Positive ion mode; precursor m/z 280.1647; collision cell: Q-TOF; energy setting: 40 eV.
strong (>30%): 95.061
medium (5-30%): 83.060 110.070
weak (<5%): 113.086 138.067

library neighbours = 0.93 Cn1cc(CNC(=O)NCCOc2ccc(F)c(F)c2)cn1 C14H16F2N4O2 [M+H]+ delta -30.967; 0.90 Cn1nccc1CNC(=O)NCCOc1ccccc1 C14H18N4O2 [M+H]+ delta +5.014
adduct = [M+H]+
neutral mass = 279.1583
formula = C14H21N3O3
groups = carboxylic acid; amide; pyrazole
smiles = Cn1nccc1C(NC(=O)C1CC1C(C)(C)C)C(=O)O
